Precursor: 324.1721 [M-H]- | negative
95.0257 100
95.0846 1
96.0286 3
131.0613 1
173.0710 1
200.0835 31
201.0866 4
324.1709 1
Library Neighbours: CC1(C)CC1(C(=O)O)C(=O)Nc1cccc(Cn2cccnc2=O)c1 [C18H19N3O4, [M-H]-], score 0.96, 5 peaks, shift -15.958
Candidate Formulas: C19H23N3O2 (+1.1 ppm), C16H27ClF3N (+3.0 ppm), C12H20FN9O (+5.8 ppm); 28 CHNOPSFCl formulas within 10 ppm
Formula: C19H23N3O2
Name: 2,2,3,3-tetramethyl-N-{3-[(2-oxo-1,2-dihydropyrimidin-1-yl)methyl]phenyl}cyclopropane-1-carboxamide
Smiles: CC1(C)C(C(=O)Nc2cccc(Cn3cccnc3=O)c2)C1(C)C
Instrument: Bruker timsTOF Pro 2
Collision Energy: 40 eV
Ccs: 189.9
